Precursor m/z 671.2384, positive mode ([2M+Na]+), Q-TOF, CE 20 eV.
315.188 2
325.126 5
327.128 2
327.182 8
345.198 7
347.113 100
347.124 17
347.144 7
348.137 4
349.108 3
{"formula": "C16H21ClN2O3", "rdbe": "7"}
